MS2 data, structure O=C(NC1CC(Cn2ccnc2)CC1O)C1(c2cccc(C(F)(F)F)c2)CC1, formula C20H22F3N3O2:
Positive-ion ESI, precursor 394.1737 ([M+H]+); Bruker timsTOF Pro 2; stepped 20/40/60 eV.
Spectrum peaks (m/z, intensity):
peak	m/z	Height
1	116.0630	37
2	145.0456	38
3	159.0425	55
4	165.0520	262
5	185.0581	426
6	230.0796	44
7	326.1376	53
8	394.1756	1000
Ion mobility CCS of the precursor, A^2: 198.9
